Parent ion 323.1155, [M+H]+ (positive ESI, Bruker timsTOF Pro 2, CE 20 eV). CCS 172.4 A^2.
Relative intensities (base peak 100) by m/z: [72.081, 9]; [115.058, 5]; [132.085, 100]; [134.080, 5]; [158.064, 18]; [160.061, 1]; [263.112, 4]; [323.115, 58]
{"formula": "C12H17F3N4OS", "smiles": "CC1(C)CN(C(=O)Nc2cnn(CC(F)(F)F)c2)CCS1"}
